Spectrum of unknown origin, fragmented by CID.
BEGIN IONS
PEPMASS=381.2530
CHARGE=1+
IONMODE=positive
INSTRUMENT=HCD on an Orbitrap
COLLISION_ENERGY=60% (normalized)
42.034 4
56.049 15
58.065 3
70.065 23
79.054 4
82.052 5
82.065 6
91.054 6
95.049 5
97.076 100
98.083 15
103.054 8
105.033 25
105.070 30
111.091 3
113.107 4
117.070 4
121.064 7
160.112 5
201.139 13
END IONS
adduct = [M+H]+
formula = C24H32N2O2
class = Carbonyl compounds
smiles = CCOC(CN1CCN(CC(C)C(=O)c2ccccc2)CC1)c1ccccc1
name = Eprazinone
